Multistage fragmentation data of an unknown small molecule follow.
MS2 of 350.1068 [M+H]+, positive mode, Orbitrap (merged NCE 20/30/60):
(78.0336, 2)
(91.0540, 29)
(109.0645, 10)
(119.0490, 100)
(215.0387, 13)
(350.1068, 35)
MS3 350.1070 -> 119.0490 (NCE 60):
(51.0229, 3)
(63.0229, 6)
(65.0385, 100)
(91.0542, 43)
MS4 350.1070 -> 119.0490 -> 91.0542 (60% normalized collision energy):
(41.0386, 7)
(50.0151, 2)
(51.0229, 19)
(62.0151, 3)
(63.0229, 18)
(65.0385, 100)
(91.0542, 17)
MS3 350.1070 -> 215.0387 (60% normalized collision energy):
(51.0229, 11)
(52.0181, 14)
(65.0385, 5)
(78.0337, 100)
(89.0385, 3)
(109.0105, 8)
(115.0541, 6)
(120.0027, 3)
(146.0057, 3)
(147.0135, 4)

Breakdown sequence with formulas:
C18H16N5OS+ -(C10H9N5S)-> C8H7O+ -(CO)-> C7H7+
C18H16N5OS+ -(C8H9NO)-> C10H7N4S+
Q: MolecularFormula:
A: C18H15N5OS
Q: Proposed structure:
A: Cc1ccccc1C(=O)NCc1nnc2ccc(-c3ccsc3)nn12
